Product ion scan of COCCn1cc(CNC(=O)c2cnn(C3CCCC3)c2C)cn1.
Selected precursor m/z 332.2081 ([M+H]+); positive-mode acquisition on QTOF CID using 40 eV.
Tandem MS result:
intense (30-100%): 109.0402 [C5H5N2O+]	139.0870 [C7H11N2O+]
moderate (5-30%): 81.0455 [C4H5N2+]	95.0611 [C5H7N2+]	107.0610 [C6H7N2+]	127.0872 [C6H11N2O+]	177.1027 [C10H13N2O+]
faint (0-5%): 138.0668 [C6H8N3O+]
